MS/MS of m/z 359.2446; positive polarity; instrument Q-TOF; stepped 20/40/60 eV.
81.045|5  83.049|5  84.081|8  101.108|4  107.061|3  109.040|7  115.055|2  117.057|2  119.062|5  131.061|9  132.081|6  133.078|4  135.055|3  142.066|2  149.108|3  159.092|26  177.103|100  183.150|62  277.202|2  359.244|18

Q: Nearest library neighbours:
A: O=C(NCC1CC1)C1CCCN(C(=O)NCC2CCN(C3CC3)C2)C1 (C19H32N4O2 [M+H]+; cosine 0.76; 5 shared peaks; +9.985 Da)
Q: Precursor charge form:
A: [M+H]+
Q: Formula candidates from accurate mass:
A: C20H30N4O2 (+1.2 ppm), C10H28F2N10O2 (+2.4 ppm), C20H35FO2S (+8.8 ppm), C12H31FN6O5 (+9.3 ppm), C25H30N2 (-10.0 ppm); 25 CHNOPSFCl formulas within 10 ppm
Q: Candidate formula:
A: C20H30N4O2
Q: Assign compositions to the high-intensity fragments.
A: 183.150 C10H19N2O+; 177.103 C10H13N2O+; 159.092 C10H11N2+; 131.061 C8H7N2+; 84.081 C5H10N+
Q: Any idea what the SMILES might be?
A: CC1CC1C(=O)NC1CCN(C(=O)c2c[nH]nc2C2CCCCC2)CC1
